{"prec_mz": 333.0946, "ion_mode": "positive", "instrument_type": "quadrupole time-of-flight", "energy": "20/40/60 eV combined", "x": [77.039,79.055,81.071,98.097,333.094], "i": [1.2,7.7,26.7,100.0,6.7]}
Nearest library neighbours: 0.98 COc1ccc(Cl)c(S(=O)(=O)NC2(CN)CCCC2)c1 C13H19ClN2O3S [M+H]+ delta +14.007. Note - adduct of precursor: [M+H]+. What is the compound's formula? C13H20N2O4S2. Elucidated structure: COC(=O)c1scc(C)c1S(=O)(=O)NC1(CN)CCCC1. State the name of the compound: methyl 3-{[1-(aminomethyl)cyclopentyl]sulfamoyl}-4-methylthiophene-2-carboxylate.
